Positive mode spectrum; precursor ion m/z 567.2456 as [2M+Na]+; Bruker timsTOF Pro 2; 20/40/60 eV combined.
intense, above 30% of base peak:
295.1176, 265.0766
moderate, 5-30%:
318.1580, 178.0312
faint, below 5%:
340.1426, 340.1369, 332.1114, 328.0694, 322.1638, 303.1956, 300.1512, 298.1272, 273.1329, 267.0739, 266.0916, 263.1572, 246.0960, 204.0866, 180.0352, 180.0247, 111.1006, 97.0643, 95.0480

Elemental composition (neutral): C14H16N4O2. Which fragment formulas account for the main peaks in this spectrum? 295.1176 C14H16N4NaO2+. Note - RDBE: 9. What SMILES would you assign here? Cn1cc(NC(=O)NC2CCc3c(O)cccc32)cn1.
